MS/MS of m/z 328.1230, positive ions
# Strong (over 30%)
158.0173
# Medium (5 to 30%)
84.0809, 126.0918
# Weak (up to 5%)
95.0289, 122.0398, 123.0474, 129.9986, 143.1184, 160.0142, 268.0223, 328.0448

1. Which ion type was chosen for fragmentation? [M+H]+
2. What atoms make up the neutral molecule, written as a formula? C15H19ClFN3O2
3. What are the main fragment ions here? 158.0173 C7H6ClFN+; 126.0918 C7H12NO+; 84.0809 C5H10N+
4. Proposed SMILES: CC(=O)N1CCC(NC(=O)CNc2ccc(Cl)c(F)c2)CC1
5. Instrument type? Bruker timsTOF Pro 2
6. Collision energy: 40 eV
7. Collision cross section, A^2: 172.7
